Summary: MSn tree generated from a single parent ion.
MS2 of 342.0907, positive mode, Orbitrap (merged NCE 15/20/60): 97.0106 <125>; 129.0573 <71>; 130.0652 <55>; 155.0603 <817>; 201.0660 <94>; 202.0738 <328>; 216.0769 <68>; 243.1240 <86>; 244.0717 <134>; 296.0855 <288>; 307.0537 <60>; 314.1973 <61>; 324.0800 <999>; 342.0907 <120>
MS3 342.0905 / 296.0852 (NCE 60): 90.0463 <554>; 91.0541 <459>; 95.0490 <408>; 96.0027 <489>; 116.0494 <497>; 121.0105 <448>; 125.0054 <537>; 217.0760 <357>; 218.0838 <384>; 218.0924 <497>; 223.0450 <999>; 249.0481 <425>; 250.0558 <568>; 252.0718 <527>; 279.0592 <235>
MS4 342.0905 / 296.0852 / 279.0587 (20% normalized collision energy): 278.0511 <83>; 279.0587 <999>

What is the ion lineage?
C17H16N3O3S+, minus CH2O2 gives C16H14N3OS+, minus H3N gives C16H11N2OS+
Q: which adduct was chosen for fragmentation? [M+H]+. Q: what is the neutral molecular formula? C17H15N3O3S. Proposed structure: O=C(Cc1cccs1)NCc1cccc(-n2ccc(C(=O)O)n2)c1.
